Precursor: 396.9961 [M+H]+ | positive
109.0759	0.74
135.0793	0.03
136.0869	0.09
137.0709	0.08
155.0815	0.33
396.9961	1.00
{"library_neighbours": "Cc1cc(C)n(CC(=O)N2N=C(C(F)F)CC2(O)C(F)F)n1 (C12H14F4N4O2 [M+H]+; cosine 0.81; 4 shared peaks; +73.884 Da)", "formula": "C14H13BrN4O3S", "smiles": "c1c(C#N)cc(Br)cc1S(=O)(=O)NC(=O)Cc1cnn(C)c1C", "instrument": "Orbitrap ID-X", "collision_energy": "20% (normalized)"}
